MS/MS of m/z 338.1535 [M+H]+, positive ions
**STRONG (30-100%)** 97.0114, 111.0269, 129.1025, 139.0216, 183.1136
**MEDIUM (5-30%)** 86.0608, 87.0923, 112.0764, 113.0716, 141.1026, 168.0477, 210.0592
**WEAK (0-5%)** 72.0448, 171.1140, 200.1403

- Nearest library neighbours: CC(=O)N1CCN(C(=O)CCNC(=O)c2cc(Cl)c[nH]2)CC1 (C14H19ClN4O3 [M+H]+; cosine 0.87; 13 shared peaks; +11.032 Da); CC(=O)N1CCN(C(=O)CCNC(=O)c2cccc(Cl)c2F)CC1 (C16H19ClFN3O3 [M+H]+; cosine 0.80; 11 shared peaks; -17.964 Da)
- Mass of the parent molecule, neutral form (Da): 337.1460
- Candidate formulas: C16H23N3O3S (+0.6 ppm), C16H20FN3O4 (+7.2 ppm), C16H23F4NS (-7.4 ppm); 47 CHNOPSFCl formulas within 10 ppm
- Chemical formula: C16H23N3O3S
- Give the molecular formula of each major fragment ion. 183.1136 C9H15N2O2+; 139.0216 C7H7OS+; 129.1025 C6H13N2O+; 111.0269 C6H7S+; 97.0114 C5H5S+
- Putative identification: N-[3-(4-acetylpiperazin-1-yl)-3-oxopropyl]-3-(thiophen-3-yl)propanamide
- Which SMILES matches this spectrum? CC(=O)N1CCN(C(=O)CCNC(=O)CCc2ccsc2)CC1
- Instrument: Bruker timsTOF Pro 2
- CE: 40 eV
- Collision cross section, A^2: 178.4
